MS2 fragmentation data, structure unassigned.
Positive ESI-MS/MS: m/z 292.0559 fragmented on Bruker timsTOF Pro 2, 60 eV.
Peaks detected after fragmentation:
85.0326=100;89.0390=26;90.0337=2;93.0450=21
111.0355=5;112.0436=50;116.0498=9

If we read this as [M+H]+, the neutral should be 292.0559 - 1.0073 = 291.0486 Da.
Of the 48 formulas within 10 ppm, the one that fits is C13H10FN3O2S (+2.9 ppm, RDBE 10).
Subformula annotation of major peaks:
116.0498 C8H6N+, loss of C5H5FN2O2S
111.0355 C5H4FN2+, loss of C8H7NO2S
93.0450 C5H5N2+, loss of C8H6FNO2S
89.0390 C7H5+, loss of C6H6FN3O2S
Parts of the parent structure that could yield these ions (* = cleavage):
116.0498 *c1cc(C#N)ccc1C
111.0355 *Nc1ccncc1F
93.0450 *Nc1ccncc1*
89.0390 *c1ccc(C)c(*)c1
What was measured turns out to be Cc1ccc(C#N)cc1S(=O)(=O)Nc1ccncc1F, i.e. C13H10FN3O2S.
